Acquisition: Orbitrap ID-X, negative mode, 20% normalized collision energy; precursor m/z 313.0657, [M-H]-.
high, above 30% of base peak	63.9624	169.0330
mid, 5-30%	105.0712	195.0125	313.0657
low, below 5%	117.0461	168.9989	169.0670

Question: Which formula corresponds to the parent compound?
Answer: C16H14N2O3S
Question: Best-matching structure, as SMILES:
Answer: N#Cc1ccc(NC(=O)CS(=O)(=O)Cc2ccccc2)cc1
